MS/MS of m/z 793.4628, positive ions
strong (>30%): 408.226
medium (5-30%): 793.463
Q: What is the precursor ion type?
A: [2M+Na]+
Q: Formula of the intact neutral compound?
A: C22H31N3O3
Q: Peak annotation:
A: 408.226 C22H31N3NaO3+
Q: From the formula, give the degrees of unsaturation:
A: 9
Q: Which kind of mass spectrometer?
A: Bruker timsTOF Pro 2
Q: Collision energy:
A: 20 eV
Q: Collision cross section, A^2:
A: 280.5
